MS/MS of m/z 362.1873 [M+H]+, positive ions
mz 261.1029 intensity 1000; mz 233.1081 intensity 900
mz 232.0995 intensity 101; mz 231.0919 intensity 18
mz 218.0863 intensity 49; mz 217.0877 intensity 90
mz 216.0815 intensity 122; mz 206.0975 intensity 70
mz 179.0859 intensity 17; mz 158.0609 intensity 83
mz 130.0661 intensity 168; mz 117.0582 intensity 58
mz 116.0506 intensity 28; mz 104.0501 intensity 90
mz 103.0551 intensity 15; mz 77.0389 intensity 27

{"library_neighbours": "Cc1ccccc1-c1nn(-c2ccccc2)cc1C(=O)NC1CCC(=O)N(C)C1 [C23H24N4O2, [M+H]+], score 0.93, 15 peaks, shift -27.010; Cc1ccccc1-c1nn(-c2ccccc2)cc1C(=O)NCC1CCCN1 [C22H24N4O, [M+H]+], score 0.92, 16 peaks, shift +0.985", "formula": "C22H23N3O2", "precursor_ion": "C22H24N3O2+", "fragments": "261.1029 C17H13N2O+, 233.1081 C16H13N2+, 216.0815 C16H10N+", "smiles": "Cc1ccccc1-c1nn(-c2ccccc2)cc1C(=O)NCC1(CO)CC1", "instrument": "Bruker timsTOF Pro 2", "collision_energy": "40 eV", "ccs": "191.5"}
